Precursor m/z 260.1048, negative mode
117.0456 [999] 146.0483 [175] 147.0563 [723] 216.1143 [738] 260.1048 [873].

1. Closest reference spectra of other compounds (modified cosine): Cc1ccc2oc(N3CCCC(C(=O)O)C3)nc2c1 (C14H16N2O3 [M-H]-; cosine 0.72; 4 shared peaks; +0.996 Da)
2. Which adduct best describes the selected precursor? [M-H]-
3. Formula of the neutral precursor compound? C13H15N3O3
4. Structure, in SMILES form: CC(C)C(NC(=O)c1ccc2nccn2c1)C(=O)O
5. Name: (2S)-2-({imidazo[1,2-a]pyridin-6-yl}formamido)-3-methylbutanoic acid
6. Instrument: Bruker timsTOF Pro 2
7. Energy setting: 20 eV
8. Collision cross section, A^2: 163.9
